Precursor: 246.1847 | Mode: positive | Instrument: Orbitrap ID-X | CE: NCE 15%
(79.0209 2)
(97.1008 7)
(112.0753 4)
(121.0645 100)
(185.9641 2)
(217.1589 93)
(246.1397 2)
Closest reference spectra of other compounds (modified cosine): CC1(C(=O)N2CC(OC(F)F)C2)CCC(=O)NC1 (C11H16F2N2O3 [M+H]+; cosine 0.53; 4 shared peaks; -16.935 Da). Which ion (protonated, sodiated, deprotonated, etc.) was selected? [M+H-H2O]+. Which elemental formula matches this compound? C16H25NO2. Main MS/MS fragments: 217.1589 C15H21O+, 121.0645 C8H9O+, 97.1008 C7H13+. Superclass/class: Benzenoids > Phenol ethers. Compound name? Emixustat. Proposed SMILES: NCCC(O)c1cccc(OCC2CCCCC2)c1.
